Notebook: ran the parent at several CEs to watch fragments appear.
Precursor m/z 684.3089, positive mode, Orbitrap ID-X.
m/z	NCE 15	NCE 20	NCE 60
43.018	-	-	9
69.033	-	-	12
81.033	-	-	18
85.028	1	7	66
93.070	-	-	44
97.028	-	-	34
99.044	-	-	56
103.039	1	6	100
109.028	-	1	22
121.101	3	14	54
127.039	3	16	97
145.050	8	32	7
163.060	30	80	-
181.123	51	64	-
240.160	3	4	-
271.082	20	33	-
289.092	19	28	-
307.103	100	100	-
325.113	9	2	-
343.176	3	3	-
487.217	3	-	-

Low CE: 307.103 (C12H19O9+) most intense. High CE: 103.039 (C4H7O3+) most intense.
{"adduct": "[M+NH4]+", "formula": "C29H46O17", "class": "Lipids and lipid-like molecules > Saccharolipids", "smiles": "C=CC(C)(CCC=C(C)C(=O)OC)OC1OC(COC(=O)CC(C)(O)CC(=O)O)C(OC2OC(CO)C(O)C(O)C2O)C(O)C1O"}
